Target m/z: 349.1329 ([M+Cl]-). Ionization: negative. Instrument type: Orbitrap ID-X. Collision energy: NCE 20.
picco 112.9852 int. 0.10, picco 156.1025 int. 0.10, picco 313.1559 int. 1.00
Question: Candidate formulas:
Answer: C9H24FN6O3P (+1.1 ppm), C18H22N2O3 (+1.5 ppm), C14H26F3O2P (+4.0 ppm), C17H27ClO3 (-4.4 ppm); 19 CHNOPSFCl formulas within 5 ppm
Question: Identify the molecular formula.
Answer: C18H22N2O3
Question: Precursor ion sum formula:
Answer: C18H22ClN2O3-
Question: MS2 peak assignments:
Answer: 313.1559 C18H21N2O3-, 156.1025 C8H14NO2-
Question: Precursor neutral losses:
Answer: ClH (hydrogen chloride) to 313.1559
Question: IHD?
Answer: 9
Question: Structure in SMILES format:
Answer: Cc1[nH]c2ccccc2c1C(=O)N1CCCC(CCC(=O)O)C1
